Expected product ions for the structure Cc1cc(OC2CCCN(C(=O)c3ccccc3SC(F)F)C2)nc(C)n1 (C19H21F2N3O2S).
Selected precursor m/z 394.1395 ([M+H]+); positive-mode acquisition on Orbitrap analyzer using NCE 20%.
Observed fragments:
270.0758 100
125.0706 18
187.0023 14
250.0694 6
394.1387 5
114.0711 5
